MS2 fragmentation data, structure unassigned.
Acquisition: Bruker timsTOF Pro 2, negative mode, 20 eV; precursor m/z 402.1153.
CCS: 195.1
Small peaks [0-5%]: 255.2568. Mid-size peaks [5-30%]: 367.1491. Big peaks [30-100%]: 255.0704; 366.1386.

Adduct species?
[M+Cl]-
Best-fit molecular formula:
C18H23ClFN3O2
Report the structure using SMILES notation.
O=C(Nc1ccc(F)c(Cl)c1)C1CCCN(C(=O)NC2CCCC2)C1
Identified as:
N3-(3-chloro-4-fluorophenyl)-N1-cyclopentylpiperidine-1,3-dicarboxamide
